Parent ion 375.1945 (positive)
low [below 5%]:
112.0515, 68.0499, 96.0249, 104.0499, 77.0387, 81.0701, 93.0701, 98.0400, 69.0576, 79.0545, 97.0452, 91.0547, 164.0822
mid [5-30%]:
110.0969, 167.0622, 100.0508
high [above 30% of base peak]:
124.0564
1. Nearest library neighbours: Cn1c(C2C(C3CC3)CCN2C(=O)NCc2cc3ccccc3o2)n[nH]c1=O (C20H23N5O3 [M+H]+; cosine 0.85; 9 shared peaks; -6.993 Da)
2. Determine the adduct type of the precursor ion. [M+H]+
3. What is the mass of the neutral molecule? 374.1867
4. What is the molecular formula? C18H23FN6O2
5. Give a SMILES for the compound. N(CCc1ncccc1F)C(=O)N1CCC(C2CC2)C1c1n[nH]c(=O)n1C
6. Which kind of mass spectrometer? Bruker timsTOF Pro 2
7. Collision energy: 60 eV
8. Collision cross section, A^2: 183.3
